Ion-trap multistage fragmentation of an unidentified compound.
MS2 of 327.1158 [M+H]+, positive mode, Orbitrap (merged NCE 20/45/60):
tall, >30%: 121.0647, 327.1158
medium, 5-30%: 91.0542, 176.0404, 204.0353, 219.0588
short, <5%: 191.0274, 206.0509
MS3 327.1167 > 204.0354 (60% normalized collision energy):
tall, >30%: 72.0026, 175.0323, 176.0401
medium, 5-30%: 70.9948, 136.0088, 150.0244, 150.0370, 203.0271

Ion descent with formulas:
C18H19N2O2S+ -(C8H11O)-> C10H8N2OS+
- Formula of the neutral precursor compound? C18H18N2O2S
- Write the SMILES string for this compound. COc1ccc(Nc2nc(Cc3cccc(OC)c3)cs2)cc1
